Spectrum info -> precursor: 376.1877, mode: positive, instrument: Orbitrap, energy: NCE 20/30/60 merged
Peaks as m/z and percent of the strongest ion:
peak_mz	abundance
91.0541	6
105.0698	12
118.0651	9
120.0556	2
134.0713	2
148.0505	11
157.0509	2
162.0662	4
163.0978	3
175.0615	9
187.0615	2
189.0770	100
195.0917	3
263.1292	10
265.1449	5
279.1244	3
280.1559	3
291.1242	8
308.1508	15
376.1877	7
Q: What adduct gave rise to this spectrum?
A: [M+H]+
Q: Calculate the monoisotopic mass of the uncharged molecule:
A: 375.1808
Q: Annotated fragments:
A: 308.1508 C17H18N5O+; 189.0770 C9H9N4O+; 105.0698 C8H9+
Q: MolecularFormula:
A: C20H21N7O
Q: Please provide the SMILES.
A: Cn1cc(-c2nn(C)cc2C(=O)NCc2cccc(Cn3cccn3)c2)cn1
Q: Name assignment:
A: 1,1'-dimethyl-N-({3-[(1H-pyrazol-1-yl)methyl]phenyl}methyl)-1H,1'H-[3,4'-bipyrazole]-4-carboxamide
